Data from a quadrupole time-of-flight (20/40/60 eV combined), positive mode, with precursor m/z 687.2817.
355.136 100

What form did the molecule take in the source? [2M+Na]+
Which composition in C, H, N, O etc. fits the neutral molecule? C14H19F3N4O2
Unsaturation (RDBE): 6
